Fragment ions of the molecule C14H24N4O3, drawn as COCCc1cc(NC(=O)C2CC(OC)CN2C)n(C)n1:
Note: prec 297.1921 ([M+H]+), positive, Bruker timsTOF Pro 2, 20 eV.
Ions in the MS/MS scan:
82.066 -> 0.11
114.092 -> 1.00
124.088 -> 0.04
156.114 -> 0.47
265.167 -> 0.02
297.192 -> 0.94
Collision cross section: 172.0
